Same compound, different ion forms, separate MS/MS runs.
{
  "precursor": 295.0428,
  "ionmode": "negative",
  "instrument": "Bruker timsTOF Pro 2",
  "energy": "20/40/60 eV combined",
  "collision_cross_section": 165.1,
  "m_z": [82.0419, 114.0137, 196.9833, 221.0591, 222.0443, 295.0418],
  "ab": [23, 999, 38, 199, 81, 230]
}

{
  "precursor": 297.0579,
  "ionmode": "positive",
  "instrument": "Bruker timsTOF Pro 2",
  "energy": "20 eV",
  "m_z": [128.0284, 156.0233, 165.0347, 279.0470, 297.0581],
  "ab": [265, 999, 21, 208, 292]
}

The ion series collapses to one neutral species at 296.0501 from 295.0428 as [M-H]-, 296.0506 from 297.0579 as [M+H]+.
{"formula": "C12H13ClN4OS", "fragments": "from the [M+H]+ precursor, 279.0470 C12H12ClN4S+, 156.0233 C5H6N3OS+, 128.0284 C4H6N3S+", "smiles": "Cc1ccc(Cl)cc1NC(=O)CSc1ncnn1C", "name": "N-(5-chloro-2-methylphenyl)-2-[(1-methyl-1H-1,2,4-triazol-5-yl)sulfanyl]acetamide"}
